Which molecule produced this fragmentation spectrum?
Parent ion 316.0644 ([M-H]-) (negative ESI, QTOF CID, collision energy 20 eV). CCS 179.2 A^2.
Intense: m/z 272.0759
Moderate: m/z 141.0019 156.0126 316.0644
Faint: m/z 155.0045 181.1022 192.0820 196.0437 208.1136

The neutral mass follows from [M-H]- as 316.0644 + 1.0073 = 317.0717 Da.
At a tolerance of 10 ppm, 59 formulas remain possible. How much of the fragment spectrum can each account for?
C16H15NO4S -1.6 ppm, 100%
C9H15N7O2S2 -3.7 ppm, 95%
C9H21ClN3O3PS -4.1 ppm, 99%
Result: C16H15NO4S (-1.6 ppm, RDBE 10). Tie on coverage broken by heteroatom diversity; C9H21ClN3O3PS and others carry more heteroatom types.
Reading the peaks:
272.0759 C15H14NO2S-, loss of carbon dioxide (CO2)
156.0126 C6H6NO2S-, loss of C10H8O2
141.0019 C6H5O2S-, loss of C10H9NO2
Portions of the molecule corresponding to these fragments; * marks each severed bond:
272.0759 *c1ccc(S(=O)(=O)NCC2Cc3ccccc32)cc1
156.0126 *NS(=O)(=O)c1ccc(*)cc1
141.0019 *c1ccc(S(*)(=O)=O)cc1
Formula C16H15NO4S - structure O=C(O)c1ccc(S(=O)(=O)NCC2Cc3ccccc32)cc1.
Why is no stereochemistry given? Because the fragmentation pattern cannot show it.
